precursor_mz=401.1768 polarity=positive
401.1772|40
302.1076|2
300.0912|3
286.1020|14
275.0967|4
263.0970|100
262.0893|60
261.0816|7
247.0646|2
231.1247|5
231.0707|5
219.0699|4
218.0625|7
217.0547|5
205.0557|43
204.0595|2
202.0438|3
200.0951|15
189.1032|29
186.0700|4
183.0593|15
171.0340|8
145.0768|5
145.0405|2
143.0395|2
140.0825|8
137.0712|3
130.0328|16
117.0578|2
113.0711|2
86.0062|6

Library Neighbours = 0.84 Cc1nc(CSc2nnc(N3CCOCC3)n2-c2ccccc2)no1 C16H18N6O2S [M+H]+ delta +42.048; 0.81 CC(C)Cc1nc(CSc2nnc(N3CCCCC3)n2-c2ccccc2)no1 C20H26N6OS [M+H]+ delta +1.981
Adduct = [M+H]+
Candidate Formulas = C23H25FO5 (+2.3 ppm), C16H33O7PS (+2.7 ppm), C19H24N6O2S (+3.4 ppm), C14H27F6N2O2P (-4.8 ppm), C16H28N6O2S2 (-5.0 ppm); 121 CHNOPSFCl formulas within 10 ppm
Formula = C19H24N6O2S
Precursor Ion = C19H25N6O2S+
Fragments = 275.0967 C13H15N4OS+; 263.0970 C12H15N4OS+; 261.0816 C12H13N4OS+; 231.1247 C12H15N4O+; 231.0707 C11H11N4S+; 219.0699 C10H11N4S+; 217.0547 C10H9N4S+; 205.0557 C9H9N4S+
Smiles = CC(C)(C)c1nc(CSc2nnc(N3CCOCC3)n2-c2ccccc2)no1
Instrument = Bruker timsTOF Pro 2
Collision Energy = 40 eV
Ccs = 197.7
